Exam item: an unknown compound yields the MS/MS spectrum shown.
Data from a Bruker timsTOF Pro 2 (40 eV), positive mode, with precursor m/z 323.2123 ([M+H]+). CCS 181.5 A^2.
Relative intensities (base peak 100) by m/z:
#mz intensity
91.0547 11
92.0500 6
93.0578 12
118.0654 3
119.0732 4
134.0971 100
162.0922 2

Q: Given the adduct [M+H]+, what is the neutral mass? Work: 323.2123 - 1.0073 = 322.2050 Da.
Accurate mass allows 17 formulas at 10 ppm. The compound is C21H26N2O (+1.6 ppm, 10 rings plus double bonds).
Fragment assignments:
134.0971 C9H12N+, loss of C12H15NO
119.0732 C8H9N+, loss of C13H18NO
118.0654 C8H8N+, loss of C13H19NO
93.0578 C6H7N+, loss of C15H20NO
92.0500 C6H6N+, loss of C15H21NO
91.0547 C7H7+, loss of C14H20N2O
Matched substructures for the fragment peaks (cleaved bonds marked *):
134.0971 *C(CCC)c1ccccn1
119.0732 *CCC(*)c1ccccn1
118.0654 *CCC(*)c1ccccn1
93.0578 *C(*)c1ccccn1
Identification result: N-[(1-phenylcyclobutyl)methyl]-2-(pyridin-2-yl)pentanamide (C21H26N2O) with SMILES CCCC(C(=O)NCC1(c2ccccc2)CCC1)c1ccccn1.
